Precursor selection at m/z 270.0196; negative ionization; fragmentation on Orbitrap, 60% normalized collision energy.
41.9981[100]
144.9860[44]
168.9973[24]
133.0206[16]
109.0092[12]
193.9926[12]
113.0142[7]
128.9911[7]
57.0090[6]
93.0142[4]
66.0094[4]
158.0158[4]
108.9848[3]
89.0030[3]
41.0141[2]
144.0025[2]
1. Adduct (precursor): [M-H]-
2. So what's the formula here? C9H7ClFN5O2
3. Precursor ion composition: C9H6ClFN5O2-
4. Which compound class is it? Benzene and substituted derivatives / Halobenzenes
5. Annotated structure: Nc1nonc1C(=Nc1ccc(F)c(Cl)c1)NO
